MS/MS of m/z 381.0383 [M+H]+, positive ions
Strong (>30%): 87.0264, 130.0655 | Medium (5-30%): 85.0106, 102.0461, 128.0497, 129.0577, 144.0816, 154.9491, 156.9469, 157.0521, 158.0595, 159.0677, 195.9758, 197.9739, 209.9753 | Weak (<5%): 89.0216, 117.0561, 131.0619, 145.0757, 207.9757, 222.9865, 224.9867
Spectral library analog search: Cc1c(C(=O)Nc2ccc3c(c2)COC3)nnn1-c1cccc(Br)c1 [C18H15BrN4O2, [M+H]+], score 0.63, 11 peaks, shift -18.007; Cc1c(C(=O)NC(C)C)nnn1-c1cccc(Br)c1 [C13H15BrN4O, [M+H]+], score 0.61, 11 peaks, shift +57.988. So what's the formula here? C15H17BrN4OS. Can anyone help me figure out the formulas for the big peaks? 159.0677 C8H7N4+, 154.9491 C6H4Br+, 87.0264 C4H7S+, 85.0106 C4H5S+. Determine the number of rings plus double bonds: 9. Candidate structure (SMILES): Cc1c(C(=O)N(C)C2CCSC2)nnn1-c1cccc(Br)c1. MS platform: Bruker timsTOF Pro 2. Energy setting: 60 eV. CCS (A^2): 184.6.
